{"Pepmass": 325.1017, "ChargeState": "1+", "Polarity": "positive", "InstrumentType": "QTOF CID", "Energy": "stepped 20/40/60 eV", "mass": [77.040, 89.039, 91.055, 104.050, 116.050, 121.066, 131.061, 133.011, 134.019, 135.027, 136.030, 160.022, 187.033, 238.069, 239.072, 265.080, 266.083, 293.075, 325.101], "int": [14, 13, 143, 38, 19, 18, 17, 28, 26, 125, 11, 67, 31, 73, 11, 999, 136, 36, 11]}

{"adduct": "[M+H]+", "precursor_ion": "C18H17N2O2S+", "fragments": "293.075 C17H13N2OS+; 265.080 C16H13N2S+; 160.022 C9H6NS+; 104.050 C7H6N+; 91.055 C7H7+", "neutral_losses": "CH4O (methanol) to 293.075", "diagnostic_ions": "91.055 = benzyl/tropylium", "formula": "C18H16N2O2S", "groups": "amide; methoxy; benzene ring; thiazole", "name": "2-methoxy-2-phenyl-N-(4-phenyl-1,3-thiazol-2-yl)acetamide", "smiles": "COC(C(=O)Nc1nc(-c2ccccc2)cs1)c1ccccc1"}
